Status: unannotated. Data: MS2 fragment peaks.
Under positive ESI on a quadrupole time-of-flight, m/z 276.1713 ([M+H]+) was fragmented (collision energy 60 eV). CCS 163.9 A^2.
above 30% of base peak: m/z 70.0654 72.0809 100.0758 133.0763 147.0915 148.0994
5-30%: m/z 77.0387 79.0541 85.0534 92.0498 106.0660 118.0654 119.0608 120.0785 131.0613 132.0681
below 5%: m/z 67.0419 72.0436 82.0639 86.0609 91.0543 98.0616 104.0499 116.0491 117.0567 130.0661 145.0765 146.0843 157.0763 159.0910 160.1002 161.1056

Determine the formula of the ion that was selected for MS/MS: C15H22N3O2+
Peak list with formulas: 147.0915 C9H11N2+; 133.0763 C8H9N2+; 100.0758 C5H10NO+; 72.0809 C4H10N+; 70.0654 C4H8N+
How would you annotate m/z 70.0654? C4H8N+
If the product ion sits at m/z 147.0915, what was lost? C6H11NO2
Are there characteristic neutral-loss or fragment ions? 100.0758 = methylene-morpholinium
Molecular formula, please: C15H21N3O2
Enter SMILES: CN1CCOC(C(=O)N2CCN(C)c3ccccc32)C1
